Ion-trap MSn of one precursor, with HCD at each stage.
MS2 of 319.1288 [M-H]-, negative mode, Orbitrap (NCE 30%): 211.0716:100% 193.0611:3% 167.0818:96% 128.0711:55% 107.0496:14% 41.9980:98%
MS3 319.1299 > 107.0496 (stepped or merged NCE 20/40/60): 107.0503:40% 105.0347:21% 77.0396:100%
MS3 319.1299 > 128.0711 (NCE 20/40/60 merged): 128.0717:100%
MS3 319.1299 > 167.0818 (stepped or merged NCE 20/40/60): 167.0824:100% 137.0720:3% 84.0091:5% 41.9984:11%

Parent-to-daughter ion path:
C16H19N2O5- -(C9H12N2O4)-> C7H7O-
C16H19N2O5- -(C10H9NO3)-> C6H10NO2-
C16H19N2O5- -(C8H8O3)-> C8H11N2O2-
Q: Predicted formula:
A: C16H20N2O5
Q: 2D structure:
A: CC1(C(=O)O)CCCN1C(=O)CNC(=O)OCc1ccccc1
